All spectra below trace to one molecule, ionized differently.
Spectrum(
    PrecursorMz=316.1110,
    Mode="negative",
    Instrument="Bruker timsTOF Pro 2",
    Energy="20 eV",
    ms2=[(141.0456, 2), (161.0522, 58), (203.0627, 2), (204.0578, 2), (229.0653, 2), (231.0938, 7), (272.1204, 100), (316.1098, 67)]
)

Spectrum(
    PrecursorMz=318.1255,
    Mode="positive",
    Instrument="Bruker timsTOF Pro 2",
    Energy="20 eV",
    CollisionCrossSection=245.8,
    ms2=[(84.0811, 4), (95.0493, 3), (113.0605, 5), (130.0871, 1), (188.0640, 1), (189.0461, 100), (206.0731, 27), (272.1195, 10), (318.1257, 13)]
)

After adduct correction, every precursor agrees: 317.1183 from 316.1110 as [M-H]-; 317.1182 from 318.1255 as [M+H]+.
Formula: C16H16FN3O3
Fragments: from the [M+H]+ precursor, 272.1195 C15H15FN3O+, 206.0731 C10H9FN3O+, 189.0461 C10H6FN2O+, 113.0605 C6H9O2+, 84.0811 C5H10N+
Smiles: CC(NC(=O)c1ccc(-n2cccn2)c(F)c1)(C(=O)O)C1CC1
Name: 2-cyclopropyl-2-{[3-fluoro-4-(1H-pyrazol-1-yl)phenyl]formamido}propanoic acid
